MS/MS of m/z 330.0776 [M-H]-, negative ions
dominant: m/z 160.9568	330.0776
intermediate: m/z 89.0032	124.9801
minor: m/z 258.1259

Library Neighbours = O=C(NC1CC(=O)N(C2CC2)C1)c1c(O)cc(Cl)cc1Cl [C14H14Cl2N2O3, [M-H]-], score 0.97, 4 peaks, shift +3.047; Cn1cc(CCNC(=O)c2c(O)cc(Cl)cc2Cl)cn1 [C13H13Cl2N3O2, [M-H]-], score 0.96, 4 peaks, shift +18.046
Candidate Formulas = C14H19Cl2N3O2 (-1.7 ppm), C8H13F4N7OS (+3.1 ppm), C10H19FNO8P (+5.0 ppm); 36 CHNOPSFCl formulas within 5 ppm
Formula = C14H19Cl2N3O2
Smiles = C1C(CNC(=O)c2c(O)cc(Cl)cc2Cl)N(C)CCN1C
Instrument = Orbitrap ID-X
Collision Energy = stepped or merged NCE 20/45/60
